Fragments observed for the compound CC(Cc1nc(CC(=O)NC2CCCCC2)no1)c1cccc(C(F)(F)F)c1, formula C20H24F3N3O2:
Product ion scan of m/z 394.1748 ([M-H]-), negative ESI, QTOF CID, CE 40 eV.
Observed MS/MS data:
[
> 95.0252 (9) <C4H3N2O->
> 153.0512 (7) <C9H7F2->
> 171.0419 (6) <C9H6F3->
> 173.0588 (100) <C9H8F3->
> 180.1135 (8) <C9H14N3O->
> 269.0913 (8) <C13H12F3N2O->
]
